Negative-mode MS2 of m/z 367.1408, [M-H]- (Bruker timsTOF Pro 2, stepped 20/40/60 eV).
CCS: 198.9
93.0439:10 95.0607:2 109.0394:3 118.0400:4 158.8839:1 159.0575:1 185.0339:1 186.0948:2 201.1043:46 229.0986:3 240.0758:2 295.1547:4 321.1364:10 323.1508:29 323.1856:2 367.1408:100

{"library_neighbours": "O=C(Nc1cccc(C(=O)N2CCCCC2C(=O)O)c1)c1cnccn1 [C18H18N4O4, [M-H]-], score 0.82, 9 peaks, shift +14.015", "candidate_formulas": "C19H20N4O4 (-1.0 ppm), C18H24O8 (+2.6 ppm), C19H23ClF2N2O (+3.7 ppm); 86 CHNOPSFCl formulas within 10 ppm", "formula": "C19H20N4O4", "fragments": "323.1508 C18H19N4O2-, 321.1364 C18H17N4O2-, 295.1547 C17H19N4O-, 201.1043 C12H13N2O-, 118.0400 C6H4N3-, 93.0439 C5H5N2-", "smiles": "Cc1nccc(C(=O)Nc2cccc(C(=O)N3CCCCC3C(=O)O)c2)n1"}
